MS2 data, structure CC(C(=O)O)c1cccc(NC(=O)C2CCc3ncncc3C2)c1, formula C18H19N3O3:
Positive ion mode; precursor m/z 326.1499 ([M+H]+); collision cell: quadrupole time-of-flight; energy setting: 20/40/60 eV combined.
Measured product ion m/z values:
77.039 = 5 C6H5+ / 79.055 = 8 C6H7+ / 104.050 = 3 C7H6N+ / 106.066 = 10 C7H8N+ / 118.053 = 6 C7H6N2+ / 119.060 = 3 C7H7N2+ / 120.081 = 3 C8H10N+ / 131.061 = 22 C8H7N2+ / 133.076 = 100 C8H9N2+ / 161.071 = 11 C9H9N2O+ / 280.145 = 52 C17H18N3O+ / 326.150 = 68 C18H20N3O3+
CCS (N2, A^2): 171.0
